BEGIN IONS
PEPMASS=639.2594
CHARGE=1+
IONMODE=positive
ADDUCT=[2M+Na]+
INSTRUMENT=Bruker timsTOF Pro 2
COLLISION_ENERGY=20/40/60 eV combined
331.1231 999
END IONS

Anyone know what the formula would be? C16H18F2N2O2.
